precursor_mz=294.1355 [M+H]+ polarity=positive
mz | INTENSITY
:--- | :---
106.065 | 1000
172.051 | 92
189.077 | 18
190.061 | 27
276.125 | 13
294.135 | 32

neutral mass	293.1277
candidate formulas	C13H24FNOS2 (-0.4 ppm), C8H17ClFN9 (+0.9 ppm), C16H15N5O (+1.9 ppm), C8H16F5N5O (+2.5 ppm), C14H20N3O2P (-3.7 ppm); 11 CHNOPSFCl formulas within 5 ppm
formula	C16H15N5O
smiles	CC(NC(=O)c1cnn(-c2ccccc2)n1)c1ccccn1
instrument	Orbitrap ID-X
collision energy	30% (normalized)
